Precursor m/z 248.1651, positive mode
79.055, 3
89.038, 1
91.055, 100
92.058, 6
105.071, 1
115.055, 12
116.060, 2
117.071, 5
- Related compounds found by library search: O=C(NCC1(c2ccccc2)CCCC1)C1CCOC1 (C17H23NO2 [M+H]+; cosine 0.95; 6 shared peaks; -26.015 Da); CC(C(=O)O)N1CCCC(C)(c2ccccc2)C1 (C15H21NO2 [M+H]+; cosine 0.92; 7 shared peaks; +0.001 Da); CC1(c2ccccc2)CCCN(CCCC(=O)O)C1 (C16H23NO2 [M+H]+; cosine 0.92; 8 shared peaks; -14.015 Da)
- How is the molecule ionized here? [M+H]+
- From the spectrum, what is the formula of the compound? C15H21NO2
- Annotate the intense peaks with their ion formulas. 117.071 C9H9+, 115.055 C9H7+, 91.055 C7H7+
- Substructures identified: amide; methoxy; benzene ring
- Structure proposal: COCC(=O)NC1CCC(c2ccccc2)CC1
- Instrument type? Bruker timsTOF Pro 2
- Which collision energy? 60 eV
- CCS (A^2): 165.5
